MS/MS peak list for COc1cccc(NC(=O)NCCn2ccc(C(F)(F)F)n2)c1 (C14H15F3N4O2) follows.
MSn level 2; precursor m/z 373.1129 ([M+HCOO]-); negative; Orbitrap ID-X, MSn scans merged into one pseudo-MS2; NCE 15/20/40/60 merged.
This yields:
327.1057:337 204.0380:483 135.0169:999 122.0606:291 107.0372:472 87.0049:196 44.9976:179 41.9982:82
